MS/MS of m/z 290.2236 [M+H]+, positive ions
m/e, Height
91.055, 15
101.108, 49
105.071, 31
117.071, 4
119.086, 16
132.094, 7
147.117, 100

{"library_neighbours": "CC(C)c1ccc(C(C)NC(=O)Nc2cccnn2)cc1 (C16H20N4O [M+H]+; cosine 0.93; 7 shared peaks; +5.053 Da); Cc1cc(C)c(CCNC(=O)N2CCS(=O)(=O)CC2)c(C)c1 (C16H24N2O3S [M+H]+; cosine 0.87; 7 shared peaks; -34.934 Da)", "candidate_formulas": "C14H28FN3O2 (-0.8 ppm), C17H27N3O (+3.2 ppm), C16H32ClNO (-3.2 ppm), C10H24FN9 (+8.5 ppm), C14H31N3OS (-8.5 ppm); 6 CHNOPSFCl formulas within 10 ppm", "formula": "C17H27N3O", "fragments": "147.117 C11H15+; 119.086 C9H11+; 105.071 C8H9+; 101.108 C5H13N2+; 91.055 C7H7+", "smiles": "CC(C)c1ccc(C(C)N2CCCN(C(N)=O)CC2)cc1", "instrument": "Bruker timsTOF Pro 2", "collision_energy": "40 eV", "ccs": "171.3"}
